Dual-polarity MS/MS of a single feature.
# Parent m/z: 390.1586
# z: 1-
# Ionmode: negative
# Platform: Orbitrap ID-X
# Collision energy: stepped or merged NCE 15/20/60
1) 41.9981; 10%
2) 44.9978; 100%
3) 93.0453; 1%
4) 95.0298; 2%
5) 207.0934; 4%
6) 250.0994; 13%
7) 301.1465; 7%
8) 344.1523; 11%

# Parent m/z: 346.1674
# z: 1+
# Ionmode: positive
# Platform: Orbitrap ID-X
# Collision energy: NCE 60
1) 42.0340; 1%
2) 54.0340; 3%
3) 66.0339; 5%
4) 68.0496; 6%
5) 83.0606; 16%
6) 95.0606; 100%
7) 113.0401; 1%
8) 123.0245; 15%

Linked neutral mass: 345.1604 from 390.1586 as [M+HCOO]-, 345.1601 from 346.1674 as [M+H]+
FORMULA: C17H20FN5O2
FRAGMENTS: from the [M+H]+ precursor, 123.0245 C7H4FO+, 95.0606 C5H7N2+, 83.0606 C4H7N2+, 68.0496 C4H6N+, 66.0339 C4H4N+
SMILES: Cc1[nH]ncc1CNC(=O)N1CCN(C(=O)c2cccc(F)c2)CC1
